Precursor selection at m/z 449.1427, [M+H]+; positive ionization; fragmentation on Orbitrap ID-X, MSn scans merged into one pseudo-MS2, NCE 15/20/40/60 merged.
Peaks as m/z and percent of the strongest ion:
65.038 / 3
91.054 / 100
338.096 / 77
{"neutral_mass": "448.1369", "formula": "C24H21FN4O2S", "precursor_ion": "C24H22FN4O2S+", "fragments": "338.096 C18H16N3O2S+; 91.054 C7H7+", "diagnostic_ions": "91.054 = benzyl/tropylium", "smiles": "CCC(Sc1nc2ncccc2c(=O)n1Cc1ccccc1)C(=O)Nc1ccc(F)cc1"}
